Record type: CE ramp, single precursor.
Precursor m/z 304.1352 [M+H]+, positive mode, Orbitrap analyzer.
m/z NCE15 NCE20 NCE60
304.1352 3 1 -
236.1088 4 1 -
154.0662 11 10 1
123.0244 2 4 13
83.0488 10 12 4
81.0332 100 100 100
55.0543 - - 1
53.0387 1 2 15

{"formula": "C17H18FNO3", "smiles": "O=C(c1ccccc1F)N(Cc1ccco1)C1CCOCC1"}
